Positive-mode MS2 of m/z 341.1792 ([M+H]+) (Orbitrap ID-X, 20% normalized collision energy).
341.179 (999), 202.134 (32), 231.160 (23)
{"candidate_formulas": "C19H24N4S (-0.7 ppm), C20H30Cl2 (-1.6 ppm), C16H30F2OS2 (+3.8 ppm); 21 CHNOPSFCl formulas within 5 ppm", "formula": "C19H24N4S", "smiles": "c12ccsc1CCN(C1CCN(c3cc(C4CC4)ncn3)CC1)C2"}
